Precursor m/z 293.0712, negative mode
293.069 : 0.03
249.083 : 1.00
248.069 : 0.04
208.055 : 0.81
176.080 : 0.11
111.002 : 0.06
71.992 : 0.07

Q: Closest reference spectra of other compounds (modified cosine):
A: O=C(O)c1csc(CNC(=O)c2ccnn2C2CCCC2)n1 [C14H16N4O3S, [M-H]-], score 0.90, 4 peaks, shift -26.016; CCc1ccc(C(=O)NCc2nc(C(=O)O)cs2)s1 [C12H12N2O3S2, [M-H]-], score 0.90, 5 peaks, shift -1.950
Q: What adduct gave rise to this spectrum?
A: [M-H]-
Q: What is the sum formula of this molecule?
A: C12H14N4O3S
Q: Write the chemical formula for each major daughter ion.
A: 248.069 C11H12N4OS-; 111.002 C4H3N2S-
Q: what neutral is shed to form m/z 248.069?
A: CHO2
Q: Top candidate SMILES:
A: CCc1cc(C(=O)NCc2nc(C(=O)O)cs2)n(C)n1
Q: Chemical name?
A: 2-{[(3-ethyl-1-methyl-1H-pyrazol-5-yl)formamido]methyl}-1,3-thiazole-4-carboxylic acid
Q: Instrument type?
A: Bruker timsTOF Pro 2
Q: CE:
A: stepped 20/40 eV
Q: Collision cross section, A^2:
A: 170.5
